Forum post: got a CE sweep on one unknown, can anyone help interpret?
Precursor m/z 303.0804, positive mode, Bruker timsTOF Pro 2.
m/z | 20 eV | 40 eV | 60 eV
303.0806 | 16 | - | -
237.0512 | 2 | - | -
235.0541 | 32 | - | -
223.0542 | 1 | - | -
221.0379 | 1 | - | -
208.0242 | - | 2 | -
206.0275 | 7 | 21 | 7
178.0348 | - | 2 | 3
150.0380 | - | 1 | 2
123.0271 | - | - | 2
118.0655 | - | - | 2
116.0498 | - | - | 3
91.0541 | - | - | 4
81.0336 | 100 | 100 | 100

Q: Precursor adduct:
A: [M+H]+
Q: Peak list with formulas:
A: 235.0541 C11H11N2O2S+, 206.0275 C10H8NO2S+, 81.0336 C5H5O+
Q: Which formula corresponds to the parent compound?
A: C15H14N2O3S
Q: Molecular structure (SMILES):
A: O=c1[nH]c2sc3c(c2c(=O)n1Cc1ccco1)CCCC3
